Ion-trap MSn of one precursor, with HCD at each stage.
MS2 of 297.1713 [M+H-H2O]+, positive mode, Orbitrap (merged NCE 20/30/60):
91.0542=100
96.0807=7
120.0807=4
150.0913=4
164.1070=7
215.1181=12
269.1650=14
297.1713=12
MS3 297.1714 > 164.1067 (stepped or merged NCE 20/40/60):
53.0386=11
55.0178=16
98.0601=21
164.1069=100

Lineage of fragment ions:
C17H21N4O+ -(C7H7N3)-> C10H14NO+
- What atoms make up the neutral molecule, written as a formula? C17H22N4O2
- Can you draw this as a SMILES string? CC(C)(O)c1cn(CC2CC(=O)N(Cc3ccccc3)C2)nn1
- What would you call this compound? 1-benzyl-4-{[4-(2-hydroxypropan-2-yl)-1H-1,2,3-triazol-1-yl]methyl}pyrrolidin-2-one
